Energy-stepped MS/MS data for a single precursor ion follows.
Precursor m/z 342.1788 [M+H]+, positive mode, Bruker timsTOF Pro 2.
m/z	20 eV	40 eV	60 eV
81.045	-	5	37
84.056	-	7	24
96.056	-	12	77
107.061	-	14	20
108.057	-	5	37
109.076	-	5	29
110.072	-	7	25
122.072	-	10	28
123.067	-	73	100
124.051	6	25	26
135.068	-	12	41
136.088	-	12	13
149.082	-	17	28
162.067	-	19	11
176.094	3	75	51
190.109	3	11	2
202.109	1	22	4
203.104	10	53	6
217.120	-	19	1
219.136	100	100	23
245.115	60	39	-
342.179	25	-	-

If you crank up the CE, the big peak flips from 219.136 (C10H15N6+) to 123.067 (C5H7N4+).
Which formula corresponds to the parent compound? C15H19N9O
Compound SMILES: Cc1nc2cncc(N3CCN(C(=O)Nc4cnn(C)c4)CC3)n2n1
Common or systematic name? N-(1-methyl-1H-pyrazol-4-yl)-4-{2-methyl-[1,2,4]triazolo[1,5-a]pyrazin-5-yl}piperazine-1-carboxamide
